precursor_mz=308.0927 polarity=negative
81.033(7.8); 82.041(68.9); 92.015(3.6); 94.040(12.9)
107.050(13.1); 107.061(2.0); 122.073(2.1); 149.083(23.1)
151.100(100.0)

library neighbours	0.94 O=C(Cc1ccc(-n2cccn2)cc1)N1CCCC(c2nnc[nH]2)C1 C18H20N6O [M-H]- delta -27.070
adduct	[M-H]-
candidate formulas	C8H13F2N7O4 (+0.9 ppm), C10H17ClFN5O3 (-1.4 ppm), C13H16ClN5O2 (+2.3 ppm), C10H19F4NO3S (-7.1 ppm), C11H20NO7P (+7.2 ppm); 47 CHNOPSFCl formulas within 10 ppm
formula	C13H16ClN5O2
fragments	151.100 C7H11N4-; 149.083 C7H9N4-; 107.050 C7H7O-; 94.040 C4H4N3-; 82.041 C3H4N3-
rdbe	8
smiles	Cc1noc(Cl)c1CC(=O)N1CCCC(c2nnc[nH]2)C1
instrument	Bruker timsTOF Pro 2
collision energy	60 eV
ccs	166.9
